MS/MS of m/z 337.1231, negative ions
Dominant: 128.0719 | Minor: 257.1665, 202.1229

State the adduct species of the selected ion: [M-H]-
Monoisotopic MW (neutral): 338.1300
Candidate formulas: C16H22N2O4S (+1.0 ppm), C16H20ClFN4O (-1.7 ppm), C9H19F5N6S (-2.5 ppm), C14H25ClFN2O2P (-6.6 ppm); 66 CHNOPSFCl formulas within 10 ppm
Based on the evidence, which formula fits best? C16H22N2O4S
Which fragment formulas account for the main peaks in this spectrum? 128.0719 C6H10NO2-
Compound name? 1-[(1-benzylcyclopropyl)sulfamoyl]piperidine-4-carboxylic acid
Predicted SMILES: O=C(O)C1CCN(S(=O)(=O)NC2(Cc3ccccc3)CC2)CC1
Which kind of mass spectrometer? Bruker timsTOF Pro 2
Which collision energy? 40 eV
Collision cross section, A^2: 175.9
